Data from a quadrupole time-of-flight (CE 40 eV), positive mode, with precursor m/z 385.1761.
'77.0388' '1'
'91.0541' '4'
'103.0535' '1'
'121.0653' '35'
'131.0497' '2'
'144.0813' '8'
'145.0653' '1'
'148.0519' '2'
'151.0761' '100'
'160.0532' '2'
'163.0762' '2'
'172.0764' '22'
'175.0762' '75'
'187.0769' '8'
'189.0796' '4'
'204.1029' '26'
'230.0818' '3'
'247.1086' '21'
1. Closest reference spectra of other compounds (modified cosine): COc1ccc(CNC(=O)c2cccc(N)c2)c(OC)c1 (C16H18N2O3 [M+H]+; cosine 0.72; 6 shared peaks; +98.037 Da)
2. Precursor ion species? [M+H]+
3. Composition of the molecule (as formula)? C21H24N2O5
4. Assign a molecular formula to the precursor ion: C21H25N2O5+
5. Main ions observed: 247.1086 C13H15N2O3+, 204.1029 C12H14NO2+, 187.0769 C12H11O2+, 175.0762 C11H11O2+, 172.0764 C11H10NO+, 151.0761 C9H11O2+, 144.0813 C10H10N+, 121.0653 C8H9O+
6. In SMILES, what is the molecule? COc1ccc(CN2C(=O)NC3CC2(C)Oc2c(OC)cccc23)c(OC)c1
